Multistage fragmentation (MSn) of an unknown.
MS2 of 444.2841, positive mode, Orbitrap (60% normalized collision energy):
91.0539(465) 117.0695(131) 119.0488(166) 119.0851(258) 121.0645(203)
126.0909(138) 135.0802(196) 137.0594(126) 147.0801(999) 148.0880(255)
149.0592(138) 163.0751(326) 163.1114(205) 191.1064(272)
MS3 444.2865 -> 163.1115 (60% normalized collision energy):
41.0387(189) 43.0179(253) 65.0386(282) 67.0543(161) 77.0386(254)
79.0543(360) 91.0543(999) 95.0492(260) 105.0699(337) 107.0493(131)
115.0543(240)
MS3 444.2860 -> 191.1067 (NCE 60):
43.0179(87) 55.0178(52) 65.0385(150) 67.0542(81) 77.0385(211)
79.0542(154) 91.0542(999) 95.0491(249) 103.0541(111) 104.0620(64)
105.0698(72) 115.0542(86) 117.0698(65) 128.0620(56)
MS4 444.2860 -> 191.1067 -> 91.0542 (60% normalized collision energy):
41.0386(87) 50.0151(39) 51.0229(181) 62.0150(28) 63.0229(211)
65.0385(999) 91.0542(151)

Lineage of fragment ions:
C25H38N3O4+ -(C14H23N3O3)-> C11H15O+
C25H38N3O4+ -(C13H23N3O2)-> C12H15O2+ -(C5H8O2)-> C7H7+
ADDUCT: [M+H]+
FORMULA: C25H37N3O4
SMILES: C(NC(=O)N1CCC(CC(=O)NC2CCCC2)CC1)c1cc2c(cc1OCC)CC(C)O2
